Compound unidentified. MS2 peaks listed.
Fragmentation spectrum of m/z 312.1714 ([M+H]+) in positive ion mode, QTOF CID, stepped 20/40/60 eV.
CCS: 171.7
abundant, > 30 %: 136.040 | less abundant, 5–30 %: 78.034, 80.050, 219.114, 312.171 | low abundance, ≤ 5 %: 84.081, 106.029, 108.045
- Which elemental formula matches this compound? C18H21N3O2
- Substructures: amide, methoxy, aniline nitrogen, benzene ring, pyridine, piperidine
- 2D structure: COc1ncccc1C(=O)N1CCCC(Nc2ccccc2)C1
- Record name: 1-(2-methoxypyridine-3-carbonyl)-N-phenylpiperidin-3-amine
